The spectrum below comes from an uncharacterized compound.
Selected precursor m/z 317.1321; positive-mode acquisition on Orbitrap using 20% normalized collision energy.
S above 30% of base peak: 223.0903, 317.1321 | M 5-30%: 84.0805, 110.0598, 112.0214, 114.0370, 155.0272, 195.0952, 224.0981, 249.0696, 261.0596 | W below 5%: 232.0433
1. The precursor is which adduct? [M+H]+
2. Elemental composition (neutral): C17H20N2O2S
3. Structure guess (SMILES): Cc1nc(COc2ccccc2)sc1C(=O)NC1CCCC1
